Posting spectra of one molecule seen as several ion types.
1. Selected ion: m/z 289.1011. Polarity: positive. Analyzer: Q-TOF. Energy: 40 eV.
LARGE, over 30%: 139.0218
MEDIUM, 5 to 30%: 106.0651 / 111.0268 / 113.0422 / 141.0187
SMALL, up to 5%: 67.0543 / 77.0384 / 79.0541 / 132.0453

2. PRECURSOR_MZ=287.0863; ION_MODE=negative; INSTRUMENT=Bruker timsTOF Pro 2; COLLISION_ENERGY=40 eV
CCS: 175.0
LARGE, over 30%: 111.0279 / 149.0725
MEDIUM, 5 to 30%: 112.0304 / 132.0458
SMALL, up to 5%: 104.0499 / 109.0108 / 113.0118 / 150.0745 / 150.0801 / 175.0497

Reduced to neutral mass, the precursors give 288.0938 from 289.1011 as [M+H]+, 288.0936 from 287.0863 as [M-H]-.
1. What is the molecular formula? C15H16N2O2S
2. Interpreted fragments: from the [M+H]+ precursor, 139.0218 C7H7OS+; 113.0422 C6H9S+; 111.0268 C6H7S+; 106.0651 C7H8N+; 77.0384 C6H5+
3. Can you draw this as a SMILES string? Cc1cc(C(=O)Nc2ccc(CC(N)=O)cc2)c(C)s1
